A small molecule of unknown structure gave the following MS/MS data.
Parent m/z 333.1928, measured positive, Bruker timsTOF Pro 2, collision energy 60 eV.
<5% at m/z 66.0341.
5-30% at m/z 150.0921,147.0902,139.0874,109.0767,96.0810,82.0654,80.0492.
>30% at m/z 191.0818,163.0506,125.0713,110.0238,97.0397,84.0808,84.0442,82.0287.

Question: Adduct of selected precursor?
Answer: [M+H]+
Question: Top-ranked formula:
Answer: C17H24N4O3
Question: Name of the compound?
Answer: 1-{3-[2-(5-cyclobutyl-1,3,4-oxadiazol-2-yl)piperidine-1-carbonyl]azetidin-1-yl}ethan-1-one
Question: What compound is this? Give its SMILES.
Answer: CC(=O)N1CC(C(=O)N2CCCCC2c2nnc(C3CCC3)o2)C1
